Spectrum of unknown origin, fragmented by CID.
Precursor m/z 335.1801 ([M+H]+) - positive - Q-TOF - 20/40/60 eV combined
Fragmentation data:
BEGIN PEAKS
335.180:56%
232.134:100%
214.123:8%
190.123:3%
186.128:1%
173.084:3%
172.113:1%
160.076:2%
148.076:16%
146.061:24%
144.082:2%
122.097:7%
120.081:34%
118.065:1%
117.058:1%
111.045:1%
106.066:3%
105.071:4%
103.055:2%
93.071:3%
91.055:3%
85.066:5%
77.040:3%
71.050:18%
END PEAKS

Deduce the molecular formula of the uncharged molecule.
C18H26N2O2S
Translate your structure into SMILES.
Cc1ccc(CN2CCSCC2)cc1NC(=O)CC1CCCO1
